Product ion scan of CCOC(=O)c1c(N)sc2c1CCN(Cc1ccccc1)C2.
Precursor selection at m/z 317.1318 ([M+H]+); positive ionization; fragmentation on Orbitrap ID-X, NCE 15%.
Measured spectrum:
strong (>30%): 198.0580 120.0804
medium (5-30%): 317.1311 91.0539
